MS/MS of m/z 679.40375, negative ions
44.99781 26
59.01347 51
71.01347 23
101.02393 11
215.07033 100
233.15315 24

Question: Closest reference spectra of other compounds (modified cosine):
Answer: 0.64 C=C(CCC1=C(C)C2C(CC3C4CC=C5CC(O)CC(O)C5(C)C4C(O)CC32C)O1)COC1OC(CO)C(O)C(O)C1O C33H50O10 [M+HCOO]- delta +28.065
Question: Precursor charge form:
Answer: [M+HCOO]-
Question: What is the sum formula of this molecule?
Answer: C36H58O9
Question: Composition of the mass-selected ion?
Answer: C37H59O11-
Question: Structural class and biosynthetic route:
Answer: Terpenoids / Triterpenoids
Question: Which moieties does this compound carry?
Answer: aldehyde, alcohol, glycoside, steroid-type tetracycle
Question: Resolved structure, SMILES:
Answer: CC(CC=CC(C)(C)O)C1CCC2(C)C3C(OC4OC(CO)C(O)C(O)C4O)C=C4C(CCC(O)C4(C)C)C3(C=O)CCC12C
Question: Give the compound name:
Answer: Momordicoside L
Question: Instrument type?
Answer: Orbitrap ID-X
Question: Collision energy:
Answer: 60% (normalized)
